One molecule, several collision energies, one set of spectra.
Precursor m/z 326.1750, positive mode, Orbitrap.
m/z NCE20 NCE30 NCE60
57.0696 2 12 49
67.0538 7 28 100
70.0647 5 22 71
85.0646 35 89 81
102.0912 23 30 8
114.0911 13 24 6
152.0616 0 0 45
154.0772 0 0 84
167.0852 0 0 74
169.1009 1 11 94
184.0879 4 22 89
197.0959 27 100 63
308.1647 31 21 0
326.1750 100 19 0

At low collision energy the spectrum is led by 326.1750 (C20H24NO3+); at high energy, 67.0538 (C5H7+) takes over.
{"adduct": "[M+H]+", "fragments": "308.1647 C20H22NO2+; 197.0959 C14H13O+; 184.0879 C13H12O+; 169.1009 C13H13+; 167.0852 C13H11+; 154.0772 C12H10+; 152.0616 C12H8+; 114.0911 C6H12NO+", "formula": "C20H23NO3", "name": "2-[4-(4-methylphenyl)phenoxy]-N-(oxolan-2-ylmethyl)acetamide", "smiles": "Cc1ccc(-c2ccc(OCC(=O)NCC3CCCO3)cc2)cc1"}
